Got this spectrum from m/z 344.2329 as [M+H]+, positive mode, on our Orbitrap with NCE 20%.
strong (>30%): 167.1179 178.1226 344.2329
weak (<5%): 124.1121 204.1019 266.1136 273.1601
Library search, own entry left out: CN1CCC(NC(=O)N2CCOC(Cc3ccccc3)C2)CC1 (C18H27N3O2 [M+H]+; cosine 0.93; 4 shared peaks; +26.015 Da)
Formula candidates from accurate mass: C10H27F2N9O2 (+0.1 ppm), C20H29N3O2 (-1.0 ppm), C11H31FN7O2P (-1.4 ppm), C15H29F4N3O (+2.8 ppm); 11 CHNOPSFCl formulas within 5 ppm
Proposed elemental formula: C20H29N3O2
Main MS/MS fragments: 178.1226 C11H16NO+, 167.1179 C9H15N2O+, 124.1121 C8H14N+
Structure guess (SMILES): c1(OC)ccc(C2CCN(C(=O)NC3CCN(C4CC4)CC3)C2)cc1
